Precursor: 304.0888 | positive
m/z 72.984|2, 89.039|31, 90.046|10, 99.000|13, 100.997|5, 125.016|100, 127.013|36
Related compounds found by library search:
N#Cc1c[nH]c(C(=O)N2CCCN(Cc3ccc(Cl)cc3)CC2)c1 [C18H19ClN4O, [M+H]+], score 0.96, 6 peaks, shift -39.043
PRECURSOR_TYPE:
[M+H]+
Possible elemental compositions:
C12H15ClF5N (+0.7 ppm), C12H18ClN3O2S (+2.3 ppm), C9H17Cl2F2N5 (-4.6 ppm), C9H16ClF2N3O4 (+5.9 ppm), C11H7F2N9 (+7.5 ppm); 51 CHNOPSFCl formulas within 10 ppm
Neutral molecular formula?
C12H18ClN3O2S
Peak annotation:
125.016 C7H6Cl+, 90.046 C7H6+, 89.039 C7H5+
Anyone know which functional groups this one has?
primary amine, sulfonamide, benzene ring, pyrrolidine, aryl chloride
Which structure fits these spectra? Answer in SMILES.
c1(Cl)ccc(CN(C)S(=O)(=O)N2CCC(N)C2)cc1
MS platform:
Bruker timsTOF Pro 2
CE:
60 eV
Collision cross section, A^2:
166.9
